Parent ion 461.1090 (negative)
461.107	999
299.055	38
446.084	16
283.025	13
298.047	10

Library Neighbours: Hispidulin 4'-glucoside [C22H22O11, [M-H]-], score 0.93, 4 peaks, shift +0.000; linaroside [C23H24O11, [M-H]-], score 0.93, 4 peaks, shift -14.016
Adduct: [M-H]-
Formula: C22H22O11
Fragments: 299.055 C16H11O6-
Class: Flavonoid glycosides
Smiles: COc1c(OC2OC(CO)C(O)C(O)C2O)cc2oc(-c3ccc(O)cc3)cc(=O)c2c1O
Name: Homoplantaginin
Reported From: Salvia rosmarinus, Scutellaria albida, Salvia officinalis and 9 more
Instrument: Orbitrap ID-X
Collision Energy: 20% (normalized)
